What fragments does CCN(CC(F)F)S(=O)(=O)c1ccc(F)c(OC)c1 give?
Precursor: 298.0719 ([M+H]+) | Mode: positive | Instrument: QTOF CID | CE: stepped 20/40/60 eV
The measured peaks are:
75.0238 (17)
77.0393 (28)
95.0297 (54) C6H4F+
108.0624 (13) C4H8F2N+
110.0167 (33) C6H3FO+
125.0401 (100) C7H6FO+
153.0464 (16)
189.0021 (64) C7H6FO3S+
Ion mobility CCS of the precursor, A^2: 155.0
